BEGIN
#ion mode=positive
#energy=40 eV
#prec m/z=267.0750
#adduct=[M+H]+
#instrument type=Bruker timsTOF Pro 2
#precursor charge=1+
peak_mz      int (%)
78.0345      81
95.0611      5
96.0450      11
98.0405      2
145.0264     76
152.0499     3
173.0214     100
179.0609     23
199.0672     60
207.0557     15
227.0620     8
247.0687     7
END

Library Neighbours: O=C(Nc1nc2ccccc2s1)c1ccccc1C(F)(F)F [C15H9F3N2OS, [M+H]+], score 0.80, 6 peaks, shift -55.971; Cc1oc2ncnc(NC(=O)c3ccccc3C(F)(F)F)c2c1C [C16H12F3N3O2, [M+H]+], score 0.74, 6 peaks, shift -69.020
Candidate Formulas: C13H9F3N2O (+3.9 ppm), C11H6N8O (+4.8 ppm), C8H16ClN4O2P (-8.3 ppm), C12H11FN2O4 (-9.6 ppm); 34 CHNOPSFCl formulas within 10 ppm
Formula: C13H9F3N2O
Smiles: N(C(=O)c1ccccc1C(F)(F)F)c1cccnc1
Name: N-(pyridin-3-yl)-2-(trifluoromethyl)benzamide
